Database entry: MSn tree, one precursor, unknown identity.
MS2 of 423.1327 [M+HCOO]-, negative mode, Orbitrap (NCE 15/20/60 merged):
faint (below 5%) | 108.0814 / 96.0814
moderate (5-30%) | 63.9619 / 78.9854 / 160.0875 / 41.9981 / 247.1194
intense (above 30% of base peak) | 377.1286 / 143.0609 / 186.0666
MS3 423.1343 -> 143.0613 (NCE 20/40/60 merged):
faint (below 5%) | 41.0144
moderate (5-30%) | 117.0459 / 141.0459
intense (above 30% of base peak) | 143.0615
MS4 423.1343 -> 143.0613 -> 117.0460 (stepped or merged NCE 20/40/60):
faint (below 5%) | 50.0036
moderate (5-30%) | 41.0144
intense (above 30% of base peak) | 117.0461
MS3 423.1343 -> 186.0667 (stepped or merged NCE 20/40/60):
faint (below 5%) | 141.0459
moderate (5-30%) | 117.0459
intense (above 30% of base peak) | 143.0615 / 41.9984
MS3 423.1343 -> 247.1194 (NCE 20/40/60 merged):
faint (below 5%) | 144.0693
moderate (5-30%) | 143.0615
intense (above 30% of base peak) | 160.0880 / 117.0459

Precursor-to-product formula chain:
C18H23N4O6S- -(C9H16N2O6S)-> C9H7N2- -(C2H2)-> C7H5N2-
C18H23N4O6S- -(C8H15NO5S)-> C10H8N3O-
So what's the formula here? C17H22N4O4S. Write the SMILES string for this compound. CC(NC(=O)N1CCOC2(CCS(=O)(=O)C2)C1)c1nc2ccccc2[nH]1.
